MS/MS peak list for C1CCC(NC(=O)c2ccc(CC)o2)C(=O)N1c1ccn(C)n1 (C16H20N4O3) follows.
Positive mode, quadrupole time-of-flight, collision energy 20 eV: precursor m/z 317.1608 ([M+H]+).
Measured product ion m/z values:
317.161/100 <C16H21N4O3+>
299.150/25 <C16H19N4O2+>
271.155/10 <C15H19N4O+>
221.103/71 <C10H13N4O2+>
178.098/8 <C9H12N3O+>
150.103/87 <C8H12N3+>
123.045/12 <C7H7O2+>
110.071/8 <C5H8N3+>
Ion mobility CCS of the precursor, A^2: 177.7
